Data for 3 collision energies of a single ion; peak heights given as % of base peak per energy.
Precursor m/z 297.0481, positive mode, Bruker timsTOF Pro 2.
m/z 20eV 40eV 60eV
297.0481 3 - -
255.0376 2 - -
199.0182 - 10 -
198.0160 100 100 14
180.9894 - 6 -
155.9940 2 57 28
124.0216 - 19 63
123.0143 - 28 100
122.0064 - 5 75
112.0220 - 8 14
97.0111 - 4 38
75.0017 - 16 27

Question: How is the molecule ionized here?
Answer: [M+H]+
Question: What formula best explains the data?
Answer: C11H12N4O2S2
Question: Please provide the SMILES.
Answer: CC(=O)NCC(=O)Nc1nc(-c2sccc2C)ns1
